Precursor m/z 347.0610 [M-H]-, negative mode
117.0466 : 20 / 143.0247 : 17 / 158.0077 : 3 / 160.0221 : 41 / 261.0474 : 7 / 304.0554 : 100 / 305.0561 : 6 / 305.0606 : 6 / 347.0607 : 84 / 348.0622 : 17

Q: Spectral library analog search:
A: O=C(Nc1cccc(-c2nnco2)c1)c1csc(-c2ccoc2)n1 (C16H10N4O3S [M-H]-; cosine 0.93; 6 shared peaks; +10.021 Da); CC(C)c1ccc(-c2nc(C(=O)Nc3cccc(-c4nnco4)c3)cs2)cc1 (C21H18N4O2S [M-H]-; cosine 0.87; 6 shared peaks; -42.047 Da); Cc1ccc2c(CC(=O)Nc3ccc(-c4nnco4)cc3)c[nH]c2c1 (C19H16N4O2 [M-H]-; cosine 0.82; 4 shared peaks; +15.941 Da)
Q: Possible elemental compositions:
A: C18H12N4O2S (+0.5 ppm), C14H20O6S2 (-5.3 ppm), C10H17ClN8S2 (-6.7 ppm); 118 CHNOPSFCl formulas within 10 ppm
Q: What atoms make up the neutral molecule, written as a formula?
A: C18H12N4O2S
Q: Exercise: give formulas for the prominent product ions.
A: 160.0221 C9H6NS-, 143.0247 C8H3N2O-, 117.0466 C7H5N2-
Q: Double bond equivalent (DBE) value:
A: 15
Q: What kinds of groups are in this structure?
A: amide; benzene ring; thiazole
Q: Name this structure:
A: N-[4-(1,3,4-oxadiazol-2-yl)phenyl]-2-phenyl-1,3-thiazole-4-carboxamide
Q: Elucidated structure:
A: O=C(Nc1ccc(-c2nnco2)cc1)c1csc(-c2ccccc2)n1
Q: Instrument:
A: Bruker timsTOF Pro 2
Q: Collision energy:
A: stepped 20/40/60 eV
Q: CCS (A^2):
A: 188.5
